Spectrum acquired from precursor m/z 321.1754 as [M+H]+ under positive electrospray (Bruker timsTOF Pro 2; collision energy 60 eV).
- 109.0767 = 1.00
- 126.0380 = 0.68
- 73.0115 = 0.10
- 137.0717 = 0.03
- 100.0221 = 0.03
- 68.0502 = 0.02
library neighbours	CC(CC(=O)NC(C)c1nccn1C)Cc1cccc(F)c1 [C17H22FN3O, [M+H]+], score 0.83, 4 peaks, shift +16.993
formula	C16H24N4OS
fragments	137.0717 C7H9N2O+; 126.0380 C6H8NS+; 109.0767 C6H9N2+
smiles	Cc1csc(C(C)NC(=O)Cc2c(C)nn(C(C)C)c2C)n1
